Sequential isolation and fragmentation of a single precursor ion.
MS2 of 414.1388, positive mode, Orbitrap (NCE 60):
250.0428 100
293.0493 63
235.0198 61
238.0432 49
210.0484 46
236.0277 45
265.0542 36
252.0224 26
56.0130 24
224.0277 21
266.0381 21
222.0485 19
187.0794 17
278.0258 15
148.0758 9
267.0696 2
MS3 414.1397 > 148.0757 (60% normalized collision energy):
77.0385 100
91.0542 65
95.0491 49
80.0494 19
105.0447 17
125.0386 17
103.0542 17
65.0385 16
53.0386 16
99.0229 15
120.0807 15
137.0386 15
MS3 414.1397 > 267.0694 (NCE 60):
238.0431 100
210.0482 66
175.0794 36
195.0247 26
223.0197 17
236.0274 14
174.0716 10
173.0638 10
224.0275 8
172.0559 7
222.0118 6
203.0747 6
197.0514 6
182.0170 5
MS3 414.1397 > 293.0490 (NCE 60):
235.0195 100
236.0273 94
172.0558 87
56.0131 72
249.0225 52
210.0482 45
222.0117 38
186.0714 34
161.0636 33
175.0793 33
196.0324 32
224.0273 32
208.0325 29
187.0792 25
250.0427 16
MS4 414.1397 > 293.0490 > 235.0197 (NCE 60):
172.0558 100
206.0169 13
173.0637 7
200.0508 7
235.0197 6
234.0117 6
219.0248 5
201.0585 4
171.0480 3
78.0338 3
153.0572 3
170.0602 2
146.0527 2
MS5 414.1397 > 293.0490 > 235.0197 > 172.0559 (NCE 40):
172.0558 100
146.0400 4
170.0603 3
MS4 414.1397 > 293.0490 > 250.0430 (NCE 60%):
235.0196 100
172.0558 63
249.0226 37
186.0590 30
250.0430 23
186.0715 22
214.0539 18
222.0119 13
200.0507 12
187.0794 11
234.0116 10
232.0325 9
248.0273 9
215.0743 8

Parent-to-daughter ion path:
C22H22ClFN3O2+ -(C13H12ClFN2O)-> C9H10NO+
C22H22ClFN3O2+ -(C9H9NO)-> C13H13ClFN2O+
C22H22ClFN3O2+ -(C8H11N)-> C14H11ClFN2O2+ -(C2H4NO)-> C12H7ClFNO+ -(CClO)-> C11H7FN+
C22H22ClFN3O2+ -(C8H11N)-> C14H11ClFN2O2+ -(CHNO)-> C13H10ClFNO+
Which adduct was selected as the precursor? [M+H]+
Which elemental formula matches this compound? C22H21ClFN3O2
Structure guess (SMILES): Cc1ccc(C)c(NC(=O)N2CCc3c(c(=O)c4ccc(Cl)c(F)c4n3C)C2)c1
